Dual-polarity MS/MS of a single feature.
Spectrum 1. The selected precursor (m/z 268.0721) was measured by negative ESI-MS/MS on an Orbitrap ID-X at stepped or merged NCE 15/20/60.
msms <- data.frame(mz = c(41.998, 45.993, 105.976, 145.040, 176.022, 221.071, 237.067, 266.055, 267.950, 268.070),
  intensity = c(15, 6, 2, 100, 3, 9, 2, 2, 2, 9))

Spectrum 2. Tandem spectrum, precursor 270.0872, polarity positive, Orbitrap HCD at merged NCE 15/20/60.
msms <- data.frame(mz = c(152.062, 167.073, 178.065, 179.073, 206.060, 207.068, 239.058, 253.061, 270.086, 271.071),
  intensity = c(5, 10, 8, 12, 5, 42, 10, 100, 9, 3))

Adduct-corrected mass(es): 269.0794 from 268.0721 as [M-H]-; 269.0799 from 270.0872 as [M+H]+.
FORMULA	C14H11N3O3
FRAGMENTS	from the [M+H]+ precursor, 253.061 C14H9N2O3+, 239.058 C14H9NO3+, 207.068 C14H9NO+, 179.073 C13H9N+, 178.065 C13H8N+
SMILES	O=C1NC(c2ccc([N+](=O)[O-])cc2)Nc2ccccc21
